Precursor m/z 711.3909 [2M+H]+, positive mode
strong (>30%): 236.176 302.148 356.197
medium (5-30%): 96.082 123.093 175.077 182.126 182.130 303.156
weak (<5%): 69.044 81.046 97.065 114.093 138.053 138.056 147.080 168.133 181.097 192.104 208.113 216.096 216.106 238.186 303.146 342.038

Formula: C20H25N3O3
Smiles: O=C(NC1CC(Cn2ccnc2)CC1O)c1ccccc1OCC1CC1
Instrument: Bruker timsTOF Pro 2
Collision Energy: 60 eV
Ccs: 258.4
